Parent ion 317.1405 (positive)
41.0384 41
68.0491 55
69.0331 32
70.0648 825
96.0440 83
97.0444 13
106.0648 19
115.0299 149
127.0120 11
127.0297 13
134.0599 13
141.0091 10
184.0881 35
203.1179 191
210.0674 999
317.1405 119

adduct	[M+H]+
candidate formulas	C9H25N4O4PS (-0.6 ppm), C16H17FN4O2 (-1.0 ppm), C17H21N2O2P (-2.7 ppm), C15H24O5S (-3.9 ppm); 26 CHNOPSFCl formulas within 5 ppm
formula	C16H17FN4O2
rdbe	10
smiles	Cc1ccc(NC(=O)N2CCC(Oc3ncc(F)cn3)C2)cc1
instrument	Orbitrap ID-X
collision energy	merged NCE 20/30/60
